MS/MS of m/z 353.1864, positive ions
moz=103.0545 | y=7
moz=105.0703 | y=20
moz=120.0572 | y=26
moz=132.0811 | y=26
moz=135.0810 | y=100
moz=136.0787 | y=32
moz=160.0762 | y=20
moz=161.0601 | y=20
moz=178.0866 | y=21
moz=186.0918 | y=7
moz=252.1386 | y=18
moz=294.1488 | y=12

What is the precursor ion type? [M+H]+
Neutral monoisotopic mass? 352.1787
Deduce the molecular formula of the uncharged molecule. C21H24N2O3
Which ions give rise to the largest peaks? 178.0866 C10H12NO2+, 135.0810 C9H11O+, 132.0811 C9H10N+, 120.0572 C8H8O+, 105.0703 C8H9+
Canonical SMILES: COc1ccc(C(CC(=O)Nc2ccc3c(c2)CCC3)NC(C)=O)cc1
Structure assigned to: N-(2,3-dihydro-1H-inden-5-yl)-3-acetamido-3-(4-methoxyphenyl)propanamide
Instrument: Bruker timsTOF Pro 2
CE: 20/40/60 eV combined
Collision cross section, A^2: 196.8
